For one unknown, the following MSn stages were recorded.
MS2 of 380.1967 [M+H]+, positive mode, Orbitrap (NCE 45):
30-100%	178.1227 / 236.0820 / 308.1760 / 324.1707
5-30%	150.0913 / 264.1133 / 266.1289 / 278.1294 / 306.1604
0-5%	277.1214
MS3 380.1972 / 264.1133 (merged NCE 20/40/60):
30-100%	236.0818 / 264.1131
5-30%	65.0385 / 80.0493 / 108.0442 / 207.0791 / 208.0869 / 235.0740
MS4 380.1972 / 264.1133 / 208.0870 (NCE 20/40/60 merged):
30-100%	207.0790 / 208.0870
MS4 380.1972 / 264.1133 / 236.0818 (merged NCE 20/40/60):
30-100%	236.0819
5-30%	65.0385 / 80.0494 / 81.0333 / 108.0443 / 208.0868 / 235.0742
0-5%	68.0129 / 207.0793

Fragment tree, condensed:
C22H26N3O3+, minus C6H12O2 gives C16H14N3O+, minus C3H4O gives C13H10N3+
C22H26N3O3+, minus C6H12O2 gives C16H14N3O+, minus C2H4 gives C14H10N3O+
Candidate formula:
C22H25N3O3
Annotation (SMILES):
n1c(C(=O)OCC)nc2ccccc2c1N(CCC)c1ccc(OCC)cc1
